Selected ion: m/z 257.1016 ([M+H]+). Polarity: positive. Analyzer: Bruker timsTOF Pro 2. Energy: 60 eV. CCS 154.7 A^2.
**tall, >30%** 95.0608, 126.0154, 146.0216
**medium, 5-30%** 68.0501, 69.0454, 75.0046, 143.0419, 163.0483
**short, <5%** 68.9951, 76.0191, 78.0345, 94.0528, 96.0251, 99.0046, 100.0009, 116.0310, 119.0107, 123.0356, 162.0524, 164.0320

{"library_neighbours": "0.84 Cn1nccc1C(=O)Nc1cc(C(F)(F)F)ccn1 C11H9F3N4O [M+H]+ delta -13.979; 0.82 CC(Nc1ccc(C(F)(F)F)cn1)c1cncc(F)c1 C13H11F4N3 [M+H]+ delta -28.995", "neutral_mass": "256.0936", "candidate_formulas": "C11H11F3N4 (+2.9 ppm), C9H8N10 (+3.8 ppm), C10H15F3O4 (+8.1 ppm); 19 CHNOPSFCl formulas within 10 ppm", "formula": "C11H11F3N4", "rdbe": "7", "smiles": "CC(Nc1ccc(C(F)(F)F)cn1)c1cn[nH]c1"}
